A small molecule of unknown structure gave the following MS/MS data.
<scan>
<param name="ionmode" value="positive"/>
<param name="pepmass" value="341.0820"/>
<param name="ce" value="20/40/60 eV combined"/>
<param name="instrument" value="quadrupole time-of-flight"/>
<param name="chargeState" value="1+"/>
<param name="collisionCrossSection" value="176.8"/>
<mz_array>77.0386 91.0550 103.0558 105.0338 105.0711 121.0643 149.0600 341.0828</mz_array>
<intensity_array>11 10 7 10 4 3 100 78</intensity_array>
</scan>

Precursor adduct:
[M+Na]+
What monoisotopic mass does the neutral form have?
318.0926
Which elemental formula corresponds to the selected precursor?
C17H18NaO4S+
Fragment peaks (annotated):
149.0600 C9H9O2+; 121.0643 C8H9O+; 105.0711 C8H9+; 105.0338 C7H5O+; 103.0558 C8H7+; 91.0550 C7H7+; 77.0386 C6H5+
Assign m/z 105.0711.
C8H9+
What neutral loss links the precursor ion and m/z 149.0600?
C8H9NaO2S
Signature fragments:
91.0550 = benzyl/tropylium; 77.0386 = phenyl
Which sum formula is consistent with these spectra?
C17H18O4S
Note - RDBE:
9
List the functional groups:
benzene ring
Putative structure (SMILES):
C1COc2cccc(CS(=O)(=O)Cc3ccccc3C)c2O1
Identify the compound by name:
5-{[(2-methylphenyl)methanesulfonyl]methyl}-2,3-dihydro-1,4-benzodioxine
